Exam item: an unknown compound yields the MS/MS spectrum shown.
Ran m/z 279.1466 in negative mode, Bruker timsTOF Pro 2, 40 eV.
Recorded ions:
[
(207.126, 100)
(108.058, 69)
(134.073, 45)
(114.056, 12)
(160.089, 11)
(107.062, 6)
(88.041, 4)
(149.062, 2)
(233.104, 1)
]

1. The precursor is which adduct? [M-H]-
2. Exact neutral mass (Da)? 280.1535
3. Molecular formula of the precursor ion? C13H19N4O3-
4. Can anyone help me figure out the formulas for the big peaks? 207.126 C10H15N4O-, 160.089 C9H10N3-, 134.073 C7H8N3-, 114.056 C5H8NO2-, 108.058 C5H6N3-, 107.062 C6H7N2-, 88.041 C3H6NO2-
5. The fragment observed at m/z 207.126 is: C10H15N4O-
6. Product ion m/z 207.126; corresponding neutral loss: C3H4O2
7. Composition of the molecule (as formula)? C13H20N4O3
8. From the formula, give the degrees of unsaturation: 6
9. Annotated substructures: amide; methoxy; aniline nitrogen; pyrimidine
10. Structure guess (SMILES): C1(Nc2ccnc(C)n2)COCCC1NC(=O)COC
11. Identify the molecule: 2-methoxy-N-[(3S,4S)-3-[(2-methylpyrimidin-4-yl)amino]oxan-4-yl]acetamide
